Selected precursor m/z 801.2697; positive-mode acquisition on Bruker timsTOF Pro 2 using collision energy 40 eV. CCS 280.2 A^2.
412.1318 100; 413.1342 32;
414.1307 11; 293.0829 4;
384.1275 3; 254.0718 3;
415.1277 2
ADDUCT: [2M+Na]+
FORMULA: C20H19N7S
FRAGMENTS: 412.1318 C20H19N7NaS+
SMILES: c1cccc(-c2nnc(SCc3nnnn3-c3ccccc3)n2CC=C)c1C
